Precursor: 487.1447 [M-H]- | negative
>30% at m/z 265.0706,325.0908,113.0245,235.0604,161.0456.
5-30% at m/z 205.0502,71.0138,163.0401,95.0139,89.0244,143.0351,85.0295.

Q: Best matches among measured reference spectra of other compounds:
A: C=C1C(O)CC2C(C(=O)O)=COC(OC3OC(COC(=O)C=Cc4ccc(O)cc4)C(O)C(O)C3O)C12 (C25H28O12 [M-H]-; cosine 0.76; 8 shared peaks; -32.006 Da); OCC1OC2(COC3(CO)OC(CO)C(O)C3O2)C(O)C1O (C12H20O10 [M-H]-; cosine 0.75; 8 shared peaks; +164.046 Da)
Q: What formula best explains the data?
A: C21H28O13
Q: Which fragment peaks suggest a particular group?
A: 163.0401 = coumarate, 113.0245 = hexuronic-acid or hexose ring fragment
Q: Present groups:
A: ester; phenol; alcohol; glycoside; benzene ring
Q: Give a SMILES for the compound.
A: O=C(C=Cc1ccc(O)cc1)OCC1OC(O)C(OC2OC(CO)C(O)C(O)C2O)C(O)C1O
Q: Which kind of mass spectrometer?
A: Orbitrap ID-X
Q: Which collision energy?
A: 20% (normalized)
